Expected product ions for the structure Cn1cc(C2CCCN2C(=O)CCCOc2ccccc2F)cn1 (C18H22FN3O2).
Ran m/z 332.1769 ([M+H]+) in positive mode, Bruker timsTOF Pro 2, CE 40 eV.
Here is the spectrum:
Dominant [over 30%]: m/z 135.0922
Intermediate [5 to 30%]: m/z 69.0338 70.0652 94.0653 95.0605 108.0810 125.0402 133.0766 152.1191
Minor [up to 5%]: m/z 120.0687 123.0922 139.0558
CCS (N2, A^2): 180.2
